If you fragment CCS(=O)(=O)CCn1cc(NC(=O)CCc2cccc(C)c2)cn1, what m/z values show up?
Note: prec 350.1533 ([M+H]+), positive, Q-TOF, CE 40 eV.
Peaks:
256.145 7
230.130 11
229.122 5
211.111 6
204.081 41
121.032 61
119.086 100
117.071 5
111.079 9
110.072 16
105.070 92
96.057 8
93.001 58
91.055 5
84.056 44
83.060 5
83.048 41
74.990 9
